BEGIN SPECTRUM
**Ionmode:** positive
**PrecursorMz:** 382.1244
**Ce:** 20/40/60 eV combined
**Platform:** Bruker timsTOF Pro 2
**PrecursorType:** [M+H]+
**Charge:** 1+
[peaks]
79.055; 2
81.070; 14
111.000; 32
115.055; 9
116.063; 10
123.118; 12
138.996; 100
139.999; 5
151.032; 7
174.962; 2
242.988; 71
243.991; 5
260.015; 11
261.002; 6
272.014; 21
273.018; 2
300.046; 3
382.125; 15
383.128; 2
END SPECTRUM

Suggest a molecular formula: C19H24ClNO3S. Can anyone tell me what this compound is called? 1-(4-chlorobenzenesulfonyl)-N-[(1R,2S)-2-cyclohexylcyclopropyl]cyclopropane-1-carboxamide. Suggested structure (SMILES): O=C(NC1CC1C1CCCCC1)C1(S(=O)(=O)c2ccc(Cl)cc2)CC1.
